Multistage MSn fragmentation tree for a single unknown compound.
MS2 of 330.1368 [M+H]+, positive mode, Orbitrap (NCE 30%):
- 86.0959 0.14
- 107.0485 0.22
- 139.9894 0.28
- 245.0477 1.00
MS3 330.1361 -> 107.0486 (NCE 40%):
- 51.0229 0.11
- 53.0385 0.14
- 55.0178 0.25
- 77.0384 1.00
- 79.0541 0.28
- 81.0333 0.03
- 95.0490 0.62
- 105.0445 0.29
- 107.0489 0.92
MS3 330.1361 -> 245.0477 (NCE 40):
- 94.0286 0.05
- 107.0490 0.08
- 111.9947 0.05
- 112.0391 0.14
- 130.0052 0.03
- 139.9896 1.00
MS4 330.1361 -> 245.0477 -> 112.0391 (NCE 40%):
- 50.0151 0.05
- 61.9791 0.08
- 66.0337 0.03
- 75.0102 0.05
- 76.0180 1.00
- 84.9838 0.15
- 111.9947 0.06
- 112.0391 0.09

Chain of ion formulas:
C18H21ClN3O+ -(C5H11N)-> C13H10ClN2O+
FORMULA: C18H20ClN3O
SMILES: O=C(Nc1ccc(CN2CCCCC2)cc1)c1cccnc1Cl
